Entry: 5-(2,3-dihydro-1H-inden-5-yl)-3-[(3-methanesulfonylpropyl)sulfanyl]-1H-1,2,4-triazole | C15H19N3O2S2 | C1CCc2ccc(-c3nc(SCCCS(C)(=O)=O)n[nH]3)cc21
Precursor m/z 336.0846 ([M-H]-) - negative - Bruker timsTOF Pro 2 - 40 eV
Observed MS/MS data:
mass = { 216.0602,78.9866,184.0881,63.9633,215.0526,142.0661,187.0468 };
RelativeIntensity = { 100,15,15,5,5,4,4 };
label = ["C11H10N3S-","CH3O2S-","C11H10N3-","O2S-","","",""]
Collision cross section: 183.4
